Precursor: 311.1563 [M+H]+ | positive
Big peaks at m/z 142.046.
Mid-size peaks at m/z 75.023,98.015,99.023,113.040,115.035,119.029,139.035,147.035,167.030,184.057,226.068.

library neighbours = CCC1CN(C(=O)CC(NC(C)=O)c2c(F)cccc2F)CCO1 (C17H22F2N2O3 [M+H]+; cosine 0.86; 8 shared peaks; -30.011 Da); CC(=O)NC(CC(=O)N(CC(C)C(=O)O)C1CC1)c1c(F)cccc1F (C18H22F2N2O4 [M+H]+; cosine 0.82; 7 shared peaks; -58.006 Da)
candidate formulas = C16H20F2N2O2 (-0.8 ppm), C11H26N4O2S2 (-2.2 ppm), C19H22N2S (-4.3 ppm), C13H21F3N2O3 (-4.5 ppm); 17 CHNOPSFCl formulas within 5 ppm
formula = C16H20F2N2O2
rdbe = 7
smiles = CC(=O)NC(CC(=O)NC1CCCC1)c1c(F)cccc1F
instrument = Orbitrap ID-X, MSn scans merged into one pseudo-MS2
collision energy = stepped or merged NCE 20/30/40/60
